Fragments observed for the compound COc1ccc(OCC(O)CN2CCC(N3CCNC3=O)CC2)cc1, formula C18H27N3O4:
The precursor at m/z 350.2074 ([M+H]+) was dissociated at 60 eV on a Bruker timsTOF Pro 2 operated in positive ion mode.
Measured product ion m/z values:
82.066:22.0 <C5H8N+> | 96.081:39.7 <C6H10N+> | 98.097:82.2 <C6H12N+> | 100.076:34.4 <C5H10NO+> | 123.045:14.3 <C7H7O2+> | 124.113:20.9 <C8H14N+> | 125.072:95.2 <C6H9N2O+> | 139.088:100.0 <C7H11N2O+>
